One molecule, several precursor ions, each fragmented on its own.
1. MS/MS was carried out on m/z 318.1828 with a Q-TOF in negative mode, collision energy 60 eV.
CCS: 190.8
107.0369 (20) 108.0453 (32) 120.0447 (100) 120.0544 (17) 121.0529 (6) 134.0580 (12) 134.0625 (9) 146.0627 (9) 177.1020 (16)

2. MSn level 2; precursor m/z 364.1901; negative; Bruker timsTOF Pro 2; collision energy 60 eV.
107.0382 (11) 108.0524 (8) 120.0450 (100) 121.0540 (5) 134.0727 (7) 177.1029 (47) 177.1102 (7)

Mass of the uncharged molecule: 319.1901 from 318.1828 as [M-H]-; 319.1919 from 364.1901 as [M+HCOO]-.
Q: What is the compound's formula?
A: C17H25N3O3
Q: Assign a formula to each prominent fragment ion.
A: from the [M+HCOO]- precursor, 177.1029 C10H13N2O-, 134.0727 C7H8N3-, 121.0540 C7H7NO-, 120.0450 C7H6NO-, 107.0382 C6H5NO-
Q: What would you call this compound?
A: N-(2,2-dimethyloxolan-3-yl)-4-(3-hydroxyphenyl)piperazine-1-carboxamide
Q: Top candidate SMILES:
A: C1CN(C(=O)NC2CCOC2(C)C)CCN1c1cccc(O)c1
